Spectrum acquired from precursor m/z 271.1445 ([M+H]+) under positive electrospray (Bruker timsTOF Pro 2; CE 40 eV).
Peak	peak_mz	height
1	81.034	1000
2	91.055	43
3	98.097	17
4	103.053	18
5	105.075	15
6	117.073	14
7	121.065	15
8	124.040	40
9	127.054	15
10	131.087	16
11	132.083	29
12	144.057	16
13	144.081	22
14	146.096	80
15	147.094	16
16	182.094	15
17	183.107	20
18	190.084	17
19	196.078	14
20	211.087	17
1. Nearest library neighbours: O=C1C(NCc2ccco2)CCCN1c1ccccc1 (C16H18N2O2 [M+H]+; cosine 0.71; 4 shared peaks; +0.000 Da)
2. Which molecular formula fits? C16H18N2O2
3. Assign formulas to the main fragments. 146.096 C10H12N+; 124.040 C6H6NO2+; 91.055 C7H7+; 81.034 C5H5O+
4. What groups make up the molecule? amide; primary amine; benzene ring; furan
5. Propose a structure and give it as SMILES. CC1c2ccccc2CCN1C(=O)c1ccc(CN)o1
